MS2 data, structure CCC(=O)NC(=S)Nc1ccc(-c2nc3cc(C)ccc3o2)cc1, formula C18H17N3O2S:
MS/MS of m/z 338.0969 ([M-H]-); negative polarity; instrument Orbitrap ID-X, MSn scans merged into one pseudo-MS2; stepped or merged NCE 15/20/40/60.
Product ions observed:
# SMALL PEAKS
131.0376 [C8H5NO-], 116.0507 [C8H6N-], 41.9981 [CNO-]
# MID-SIZE PEAKS
338.0964 [C18H16N3O2S-], 72.0449 [C3H6NO-], 57.9751 [CNS-]
# BIG PEAKS
279.1138, 248.0828, 223.0877 [C14H11N2O-], 142.0410, 132.0455 [C8H6NO-], 117.0459
